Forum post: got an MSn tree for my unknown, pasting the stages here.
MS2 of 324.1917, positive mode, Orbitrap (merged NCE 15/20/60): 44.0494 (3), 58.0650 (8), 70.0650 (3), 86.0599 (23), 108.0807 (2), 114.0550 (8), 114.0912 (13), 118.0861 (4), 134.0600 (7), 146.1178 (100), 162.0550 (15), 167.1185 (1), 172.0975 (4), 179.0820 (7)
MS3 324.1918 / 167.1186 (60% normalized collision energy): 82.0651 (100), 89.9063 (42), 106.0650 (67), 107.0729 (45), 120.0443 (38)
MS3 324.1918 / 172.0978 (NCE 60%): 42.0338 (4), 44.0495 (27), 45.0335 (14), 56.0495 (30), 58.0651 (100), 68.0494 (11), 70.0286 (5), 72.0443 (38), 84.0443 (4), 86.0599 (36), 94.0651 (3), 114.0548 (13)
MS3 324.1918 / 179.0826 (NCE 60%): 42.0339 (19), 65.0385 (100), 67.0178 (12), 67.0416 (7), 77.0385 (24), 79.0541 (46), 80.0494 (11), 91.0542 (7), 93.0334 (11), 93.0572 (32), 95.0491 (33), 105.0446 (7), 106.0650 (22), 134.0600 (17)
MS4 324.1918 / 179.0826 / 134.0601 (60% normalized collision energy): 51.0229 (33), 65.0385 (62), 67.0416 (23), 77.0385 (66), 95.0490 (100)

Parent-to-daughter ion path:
C16H26N3O4+, minus C7H11NO3 gives C9H15N2O+
C16H26N3O4+, minus C8H12N2O gives C8H14NO3+
C16H26N3O4+, minus C7H15NO2 gives C9H11N2O2+, minus CH3NO gives C8H8NO+
Adduct	[M+H]+
Formula	C16H25N3O4
Smiles	c1(CC)c(C(=O)N2CCOCC2CCOC)[nH]c(C)c1C(N)=O
